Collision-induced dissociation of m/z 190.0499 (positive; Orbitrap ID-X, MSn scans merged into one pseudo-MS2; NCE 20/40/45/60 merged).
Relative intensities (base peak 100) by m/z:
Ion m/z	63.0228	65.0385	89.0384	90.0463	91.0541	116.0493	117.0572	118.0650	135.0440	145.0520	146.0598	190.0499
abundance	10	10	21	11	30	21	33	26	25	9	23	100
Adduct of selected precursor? [M+H]+
Anyone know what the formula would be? C10H7NO3
What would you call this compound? 3-(1,3-oxazol-5-yl)benzoic Acid
Best-matching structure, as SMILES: c1(-c2cnco2)cccc(C(=O)O)c1
